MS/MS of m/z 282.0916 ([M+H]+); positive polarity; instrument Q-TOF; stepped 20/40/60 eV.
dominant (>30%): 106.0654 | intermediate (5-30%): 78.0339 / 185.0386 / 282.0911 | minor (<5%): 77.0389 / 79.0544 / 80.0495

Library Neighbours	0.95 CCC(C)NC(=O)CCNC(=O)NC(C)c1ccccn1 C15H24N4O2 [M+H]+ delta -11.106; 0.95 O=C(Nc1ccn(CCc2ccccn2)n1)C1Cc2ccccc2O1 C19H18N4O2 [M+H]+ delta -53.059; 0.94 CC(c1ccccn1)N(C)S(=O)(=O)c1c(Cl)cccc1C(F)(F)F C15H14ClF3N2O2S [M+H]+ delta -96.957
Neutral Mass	281.0834
Candidate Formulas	C7H10F3N7O2 (-1.7 ppm), C10H20NO4PS (-2.6 ppm), C12H15N3O3S (+3.2 ppm); 33 CHNOPSFCl formulas within 10 ppm
Formula	C12H15N3O3S
Groups	sulfonamide; pyridine
Smiles	Cc1noc(C)c1S(=O)(=O)NC(C)c1ccccn1
